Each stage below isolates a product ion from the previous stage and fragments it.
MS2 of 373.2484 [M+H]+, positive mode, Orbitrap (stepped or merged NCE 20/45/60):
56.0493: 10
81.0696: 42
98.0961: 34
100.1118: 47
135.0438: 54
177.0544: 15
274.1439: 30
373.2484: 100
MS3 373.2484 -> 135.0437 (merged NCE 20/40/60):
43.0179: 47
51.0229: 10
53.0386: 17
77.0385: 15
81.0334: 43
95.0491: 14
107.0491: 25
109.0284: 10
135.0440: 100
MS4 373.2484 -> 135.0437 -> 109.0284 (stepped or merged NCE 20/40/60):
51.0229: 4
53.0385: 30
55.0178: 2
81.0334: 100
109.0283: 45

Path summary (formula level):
C22H33N2O3+ -(C14H26N2O)-> C8H7O2+ -(C2H2)-> C6H5O2+
Formula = C22H32N2O3
Smiles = C1CC(NC(=O)CC2COc3ccccc3O2)CCC1N1CCC(C)CC1
